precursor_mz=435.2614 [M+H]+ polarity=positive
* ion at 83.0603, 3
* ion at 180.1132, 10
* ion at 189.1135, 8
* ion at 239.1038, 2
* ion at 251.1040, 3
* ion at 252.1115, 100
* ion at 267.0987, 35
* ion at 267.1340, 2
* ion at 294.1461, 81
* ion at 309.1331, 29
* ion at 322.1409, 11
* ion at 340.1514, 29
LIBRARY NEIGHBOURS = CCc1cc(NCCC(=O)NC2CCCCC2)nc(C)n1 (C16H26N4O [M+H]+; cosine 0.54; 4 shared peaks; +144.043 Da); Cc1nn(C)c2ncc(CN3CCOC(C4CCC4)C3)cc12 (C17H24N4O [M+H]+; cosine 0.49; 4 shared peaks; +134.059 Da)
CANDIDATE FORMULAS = C23H30N8O (-0.3 ppm), C20H39FN4OS2 (-1.9 ppm), C27H37ClF2 (-2.4 ppm), C20H31FN8O2 (-2.9 ppm), C22H34F4N2O2 (-3.5 ppm); 37 CHNOPSFCl formulas within 5 ppm
FORMULA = C23H30N8O
FRAGMENTS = 322.1409 C16H16N7O+; 309.1331 C15H15N7O+; 294.1461 C15H16N7+
NAME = Ribociclib
SMILES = c1(Nc2ncc3cc(C(=O)N(C)C)n(C4CCCC4)c3n2)ccc(N2CCNCC2)cn1
INSTRUMENT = Orbitrap ID-X
COLLISION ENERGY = NCE 60%
